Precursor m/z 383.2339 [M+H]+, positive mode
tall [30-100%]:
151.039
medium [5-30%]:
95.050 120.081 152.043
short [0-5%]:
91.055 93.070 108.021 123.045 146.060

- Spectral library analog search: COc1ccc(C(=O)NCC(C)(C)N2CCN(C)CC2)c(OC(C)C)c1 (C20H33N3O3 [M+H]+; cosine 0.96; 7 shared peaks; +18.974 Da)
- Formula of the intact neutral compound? C23H30N2O3
- Major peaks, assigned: 151.039 C8H7O3+; 120.081 C8H10N+; 95.050 C6H7O+
- Rings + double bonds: 10
- Structure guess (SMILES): COc1ccc(C(=O)Nc2cc(CN3CCCC3)ccc2C)c(OC(C)C)c1
- Instrument: Bruker timsTOF Pro 2
- Collision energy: 60 eV
- Collision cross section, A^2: 201.8
